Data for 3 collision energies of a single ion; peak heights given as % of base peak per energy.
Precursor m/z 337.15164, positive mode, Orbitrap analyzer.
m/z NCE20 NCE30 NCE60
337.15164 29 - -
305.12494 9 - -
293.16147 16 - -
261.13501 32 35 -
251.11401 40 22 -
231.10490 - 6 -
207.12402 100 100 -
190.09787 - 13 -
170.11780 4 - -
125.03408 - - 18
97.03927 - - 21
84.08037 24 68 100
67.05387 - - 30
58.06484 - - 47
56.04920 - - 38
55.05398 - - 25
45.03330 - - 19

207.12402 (C10H15N4O+) rules the low-energy spectrum, and 84.08037 (C5H10N+) rules the high-energy one.
ADDUCT: [M+H]+
FRAGMENTS: 293.16147 C14H21N4O3+; 261.13501 C13H17N4O2+; 251.11401 C11H15N4O3+; 207.12402 C10H15N4O+; 190.09787 C10H12N3O+; 125.03408 C5H5N2O2+; 97.03927 C4H5N2O+; 84.08037 C5H10N+
FORMULA: C15H20N4O5
SMILES: COCCC(=O)N1CCC(NC(=O)c2cnc(C(=O)O)cn2)CC1
